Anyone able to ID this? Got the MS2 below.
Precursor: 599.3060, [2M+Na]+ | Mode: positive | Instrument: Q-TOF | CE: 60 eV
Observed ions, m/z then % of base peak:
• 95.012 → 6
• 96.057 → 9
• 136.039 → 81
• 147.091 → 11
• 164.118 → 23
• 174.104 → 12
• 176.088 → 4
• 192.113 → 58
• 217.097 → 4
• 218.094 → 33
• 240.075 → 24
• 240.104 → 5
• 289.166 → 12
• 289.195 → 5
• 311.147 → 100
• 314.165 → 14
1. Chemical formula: C15H20N4O2
2. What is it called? 3-(but-3-en-2-yl)-1-[2-oxo-1-(pyridin-3-yl)piperidin-3-yl]urea
3. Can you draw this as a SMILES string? C=CC(C)NC(=O)NC1CCCN(c2cccnc2)C1=O
